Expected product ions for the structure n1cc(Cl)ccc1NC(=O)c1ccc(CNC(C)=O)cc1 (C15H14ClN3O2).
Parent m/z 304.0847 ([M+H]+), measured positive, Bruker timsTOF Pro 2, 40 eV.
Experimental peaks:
above 30% of base peak: m/z 176.0712 [C10H10NO2+] / 134.0604 [C8H8NO+] / 106.0655 [C7H8N+]
5-30%: m/z 148.0754 [C9H10NO+] / 118.0422 / 116.0496 [C8H6N+] / 111.9950 [C5H3ClN+] / 105.0342 [C7H5O+] / 89.0399 [C7H5+]
below 5%: m/z 286.0756 [C15H13ClN3O+] / 217.0528 [C12H10ClN2+] / 107.0483 [C7H7O+]
Collision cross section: 174.5
